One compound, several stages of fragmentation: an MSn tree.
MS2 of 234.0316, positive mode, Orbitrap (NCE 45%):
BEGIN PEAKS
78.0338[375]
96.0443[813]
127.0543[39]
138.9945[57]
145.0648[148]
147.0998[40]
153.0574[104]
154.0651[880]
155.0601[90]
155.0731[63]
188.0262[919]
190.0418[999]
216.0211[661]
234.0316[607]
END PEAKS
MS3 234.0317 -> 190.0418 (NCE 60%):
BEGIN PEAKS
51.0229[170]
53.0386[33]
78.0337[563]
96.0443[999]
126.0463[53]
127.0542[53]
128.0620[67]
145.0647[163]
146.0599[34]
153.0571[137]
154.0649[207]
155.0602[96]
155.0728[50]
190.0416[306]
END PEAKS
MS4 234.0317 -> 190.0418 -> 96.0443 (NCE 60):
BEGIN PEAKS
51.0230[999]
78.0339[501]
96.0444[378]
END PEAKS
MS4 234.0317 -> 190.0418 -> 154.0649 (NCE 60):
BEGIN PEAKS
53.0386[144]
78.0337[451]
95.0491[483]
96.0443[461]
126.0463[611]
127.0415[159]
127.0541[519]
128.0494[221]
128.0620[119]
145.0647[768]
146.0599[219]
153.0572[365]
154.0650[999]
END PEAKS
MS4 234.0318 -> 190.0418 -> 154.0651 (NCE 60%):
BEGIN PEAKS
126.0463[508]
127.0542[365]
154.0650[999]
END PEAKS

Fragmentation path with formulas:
C12H9ClNO2+ -(CO2)-> C11H9ClN+ -(ClH)-> C11H8N+
C12H9ClNO2+ -(CO2)-> C11H9ClN+ -(ClH)-> C11H8N+
1. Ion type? [M+H]+
2. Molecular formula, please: C12H8ClNO2
3. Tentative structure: O=C(O)c1cc(-c2ccccn2)ccc1Cl
4. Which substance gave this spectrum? 2-chloro-5-(pyridin-2-yl)benzoic acid
